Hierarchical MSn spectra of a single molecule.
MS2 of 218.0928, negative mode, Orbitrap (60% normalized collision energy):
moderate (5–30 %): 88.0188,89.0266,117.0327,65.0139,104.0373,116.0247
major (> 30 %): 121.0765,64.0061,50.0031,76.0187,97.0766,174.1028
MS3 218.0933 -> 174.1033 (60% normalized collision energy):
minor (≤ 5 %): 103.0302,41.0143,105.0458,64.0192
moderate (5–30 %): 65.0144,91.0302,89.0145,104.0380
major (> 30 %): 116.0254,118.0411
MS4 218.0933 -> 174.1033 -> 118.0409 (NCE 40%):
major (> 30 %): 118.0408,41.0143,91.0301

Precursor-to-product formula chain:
C11H12N3O2- -(CO2)-> C10H12N3- -(C4H8)-> C6H4N3-
{"adduct": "[M-H]-", "formula": "C11H13N3O2", "name": "1-(2-methylpropyl)-1H-pyrazolo[3,4-b]pyridine-5-carboxylic acid", "smiles": "CC(C)Cn1ncc2cc(C(=O)O)cnc21"}
